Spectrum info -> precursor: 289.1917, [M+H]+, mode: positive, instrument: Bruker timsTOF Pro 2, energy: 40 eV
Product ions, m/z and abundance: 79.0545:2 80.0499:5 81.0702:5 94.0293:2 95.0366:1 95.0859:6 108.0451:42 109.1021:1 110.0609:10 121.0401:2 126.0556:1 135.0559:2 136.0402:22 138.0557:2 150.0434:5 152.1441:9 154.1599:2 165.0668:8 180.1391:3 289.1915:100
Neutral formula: C17H24N2O2. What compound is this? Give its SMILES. Cn1c(C(=O)N2CCC(CC3CCCC3)C2)cccc1=O.
